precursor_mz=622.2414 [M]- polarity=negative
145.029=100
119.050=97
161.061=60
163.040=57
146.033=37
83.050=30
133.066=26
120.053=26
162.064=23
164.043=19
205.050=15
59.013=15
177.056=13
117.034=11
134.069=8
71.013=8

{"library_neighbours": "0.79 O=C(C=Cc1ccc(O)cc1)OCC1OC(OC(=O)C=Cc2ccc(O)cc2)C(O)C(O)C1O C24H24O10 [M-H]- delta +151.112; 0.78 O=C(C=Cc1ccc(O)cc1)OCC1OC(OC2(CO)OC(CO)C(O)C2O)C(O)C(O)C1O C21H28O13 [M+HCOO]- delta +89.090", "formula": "C34H38O11", "precursor_ion": "C34H38O11-", "groups": "ester; ketone; phenol; alcohol; glycoside; benzene ring", "smiles": "O=C(CCc1ccc(O)cc1)CC(CCc1ccc(O)cc1)OC1OC(COC(=O)C=Cc2ccc(O)cc2)C(O)C(O)C1O", "instrument": "Orbitrap ID-X", "collision_energy": "60% (normalized)"}
